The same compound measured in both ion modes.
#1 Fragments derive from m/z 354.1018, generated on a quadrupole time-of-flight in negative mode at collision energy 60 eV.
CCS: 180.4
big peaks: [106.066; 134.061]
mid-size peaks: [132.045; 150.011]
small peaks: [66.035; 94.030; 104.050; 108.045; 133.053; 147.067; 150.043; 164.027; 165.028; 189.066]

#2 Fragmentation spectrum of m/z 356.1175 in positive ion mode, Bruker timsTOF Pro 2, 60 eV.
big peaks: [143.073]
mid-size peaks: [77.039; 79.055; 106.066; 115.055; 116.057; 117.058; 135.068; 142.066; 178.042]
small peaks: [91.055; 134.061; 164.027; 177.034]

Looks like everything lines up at 355.1091 from 354.1018 as [M-H]-; 355.1102 from 356.1175 as [M+H]+ neutral.
- Which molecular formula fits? C19H18ClN3O2
- Assign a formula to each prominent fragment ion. from the [M+H]+ precursor, 178.042 C10H9ClN+, 143.073 C10H9N+, 142.066 C10H8N+, 115.055 C9H7+, 106.066 C7H8N+
- Best-matching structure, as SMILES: O=C(NCCc1c[nH]c2c(Cl)cccc12)c1cc(C2CC2)[nH]c(=O)c1
